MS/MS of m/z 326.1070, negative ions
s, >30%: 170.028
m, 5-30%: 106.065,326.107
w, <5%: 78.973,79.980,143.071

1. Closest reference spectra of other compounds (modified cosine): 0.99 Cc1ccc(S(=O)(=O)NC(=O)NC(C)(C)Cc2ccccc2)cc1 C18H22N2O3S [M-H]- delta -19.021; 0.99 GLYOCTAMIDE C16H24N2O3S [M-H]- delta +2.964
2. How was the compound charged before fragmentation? [M-H]-
3. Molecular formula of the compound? C15H21NO5S
4. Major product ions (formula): 170.028 C7H8NO2S-; 106.065 C7H8N-
5. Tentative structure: Cc1cccc(S(=O)(=O)NCC(C(=O)O)C2CCOCC2)c1
6. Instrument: Bruker timsTOF Pro 2
7. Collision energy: stepped 20/40/60 eV
8. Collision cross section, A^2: 175.9
